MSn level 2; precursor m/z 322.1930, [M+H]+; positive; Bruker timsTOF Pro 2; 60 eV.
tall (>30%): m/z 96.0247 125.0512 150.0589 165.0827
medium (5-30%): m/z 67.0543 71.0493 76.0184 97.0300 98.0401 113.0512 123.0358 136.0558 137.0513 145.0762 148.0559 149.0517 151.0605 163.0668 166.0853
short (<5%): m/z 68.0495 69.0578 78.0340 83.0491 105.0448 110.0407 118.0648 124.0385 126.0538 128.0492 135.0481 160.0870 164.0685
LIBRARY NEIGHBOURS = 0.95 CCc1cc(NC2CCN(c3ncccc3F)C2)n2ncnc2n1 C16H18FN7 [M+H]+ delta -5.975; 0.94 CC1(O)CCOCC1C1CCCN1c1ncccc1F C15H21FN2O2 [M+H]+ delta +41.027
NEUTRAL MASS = 321.1853
CANDIDATE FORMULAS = C19H28ClNO (-0.7 ppm), C17H24FN3O2 (+1.5 ppm), C12H27N5O3S (+7.0 ppm), C15H23F4N3 (+9.1 ppm); 17 CHNOPSFCl formulas within 10 ppm
FORMULA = C17H24FN3O2
SMILES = CCOC1CC(CC(=O)NC2CCN(c3ncccc3F)C2)C1
